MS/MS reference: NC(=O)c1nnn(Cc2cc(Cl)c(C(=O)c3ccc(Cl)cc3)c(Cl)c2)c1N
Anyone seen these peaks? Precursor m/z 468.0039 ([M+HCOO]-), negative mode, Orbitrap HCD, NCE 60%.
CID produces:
(41.9981,25.2)
(65.9983,8.8)
(68.0138,10.9)
(83.0247,24.9)
(110.0355,100.0)
